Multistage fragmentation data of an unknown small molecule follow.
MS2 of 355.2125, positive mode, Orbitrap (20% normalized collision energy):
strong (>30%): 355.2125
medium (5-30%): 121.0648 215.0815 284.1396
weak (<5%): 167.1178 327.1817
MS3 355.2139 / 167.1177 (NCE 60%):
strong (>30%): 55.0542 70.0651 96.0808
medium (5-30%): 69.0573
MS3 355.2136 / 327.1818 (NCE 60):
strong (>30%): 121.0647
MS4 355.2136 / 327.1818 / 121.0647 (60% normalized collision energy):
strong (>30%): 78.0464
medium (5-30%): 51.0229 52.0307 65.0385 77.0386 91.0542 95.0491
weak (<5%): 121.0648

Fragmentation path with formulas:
C20H27N4O2+, minus C11H12N2O gives C9H15N2O+
C20H27N4O2+, minus C2H4 gives C18H23N4O2+, minus C10H14N4O gives C8H9O+
Adduct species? [M+H]+. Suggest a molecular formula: C20H26N4O2. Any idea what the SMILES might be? COc1ccc(Cn2cc(C(=O)N3CCC(N4CCCC4)C3)cn2)cc1.
